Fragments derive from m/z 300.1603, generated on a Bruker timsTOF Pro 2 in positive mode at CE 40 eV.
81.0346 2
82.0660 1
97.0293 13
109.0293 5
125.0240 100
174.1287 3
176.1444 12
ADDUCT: [M+H]+
FORMULA: C18H21NO3
SMILES: O=C(O)c1ccoc1CN1CCC(Cc2ccccc2)CC1
